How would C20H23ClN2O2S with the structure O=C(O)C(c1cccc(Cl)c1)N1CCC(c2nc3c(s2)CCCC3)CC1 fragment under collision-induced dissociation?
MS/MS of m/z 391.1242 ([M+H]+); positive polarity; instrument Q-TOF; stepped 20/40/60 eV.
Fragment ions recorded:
|mass/charge|Abundance (%)|annotation|
|-----|-----|-----|
|391.126|100|C20H24ClN2O2S+|
|206.086|20||
|166.069|18|C9H12NS+|
|345.120|17|C19H22ClN2S+|
|223.127|13|C12H19N2S+|
|192.085|12|C11H14NS+|
|140.053|7|C7H10NS+|
|179.077|6|C10H13NS+|
